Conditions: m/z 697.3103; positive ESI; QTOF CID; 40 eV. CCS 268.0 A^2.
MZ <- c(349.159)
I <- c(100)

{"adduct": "[2M+H]+", "formula": "C18H24N2O3S"}
